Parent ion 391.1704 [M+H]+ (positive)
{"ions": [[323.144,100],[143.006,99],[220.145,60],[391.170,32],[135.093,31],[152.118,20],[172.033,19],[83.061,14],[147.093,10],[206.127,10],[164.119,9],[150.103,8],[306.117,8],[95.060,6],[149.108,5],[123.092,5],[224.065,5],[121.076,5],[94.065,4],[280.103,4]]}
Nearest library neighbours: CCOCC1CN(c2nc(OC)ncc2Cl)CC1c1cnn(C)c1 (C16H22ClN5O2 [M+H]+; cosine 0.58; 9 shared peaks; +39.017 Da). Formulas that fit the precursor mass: C20H24ClFN4O (+2.2 ppm), C17H30N2O4S2 (-4.0 ppm), C14H25F3N2O7 (+4.5 ppm), C21H19FN6O (+6.9 ppm), C24H18N6 (+9.8 ppm); 118 CHNOPSFCl formulas within 10 ppm. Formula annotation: C20H24ClFN4O. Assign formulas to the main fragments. 323.144 C16H21ClFN4+; 172.033 C8H8ClFN+; 152.118 C8H14N3+; 143.006 C7H5ClF+; 83.061 C4H7N2+. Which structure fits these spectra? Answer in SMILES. Cn1cncc1C1CN(Cc2cccc(Cl)c2F)CC1CNC(=O)C1CC1. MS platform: Bruker timsTOF Pro 2. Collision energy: 40 eV. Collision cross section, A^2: 194.1.
